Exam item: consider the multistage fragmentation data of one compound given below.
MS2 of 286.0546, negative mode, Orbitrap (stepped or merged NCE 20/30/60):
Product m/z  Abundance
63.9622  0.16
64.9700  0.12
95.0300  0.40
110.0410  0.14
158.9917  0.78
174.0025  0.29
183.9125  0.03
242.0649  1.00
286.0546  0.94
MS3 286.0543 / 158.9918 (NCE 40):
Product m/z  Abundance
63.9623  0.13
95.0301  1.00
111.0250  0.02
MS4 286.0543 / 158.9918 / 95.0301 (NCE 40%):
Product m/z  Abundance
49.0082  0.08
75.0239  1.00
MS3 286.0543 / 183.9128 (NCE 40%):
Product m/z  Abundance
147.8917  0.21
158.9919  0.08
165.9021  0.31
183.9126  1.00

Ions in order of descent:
C12H13FNO4S-, minus C6H9NO2 gives C6H4FO2S-, minus O2S gives C6H4F-
What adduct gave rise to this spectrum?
[M-H]-
What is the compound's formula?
C12H14FNO4S
Which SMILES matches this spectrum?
O=C(O)C1CCN(S(=O)(=O)c2ccc(F)cc2)CC1
Which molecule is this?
1-[(4-fluorophenyl)sulfonyl]-4-piperidinecarboxylic acid
